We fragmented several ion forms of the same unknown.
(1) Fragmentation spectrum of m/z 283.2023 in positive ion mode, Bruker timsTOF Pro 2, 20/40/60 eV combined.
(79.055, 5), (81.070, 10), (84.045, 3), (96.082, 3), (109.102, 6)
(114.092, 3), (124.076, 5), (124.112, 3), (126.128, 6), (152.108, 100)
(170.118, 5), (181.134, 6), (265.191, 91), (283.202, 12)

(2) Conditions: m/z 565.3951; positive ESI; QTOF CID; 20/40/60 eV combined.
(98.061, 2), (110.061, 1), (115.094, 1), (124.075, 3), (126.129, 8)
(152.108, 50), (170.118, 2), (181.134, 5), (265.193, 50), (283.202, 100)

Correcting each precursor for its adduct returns 282.1950 from 283.2023 as [M+H]+, 282.1939 from 565.3951 as [2M+H]+.
{"formula": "C15H26N2O3", "fragments": "from the [2M+H]+ precursor, 283.202 C15H27N2O3+, 265.193 C15H25N2O2+, 181.134 C10H17N2O+, 152.108 C9H14NO+, 126.129 C8H16N+", "smiles": "CC(C)C(CNC(=O)N1CCC(C2CC2)CC1)C(=O)O"}
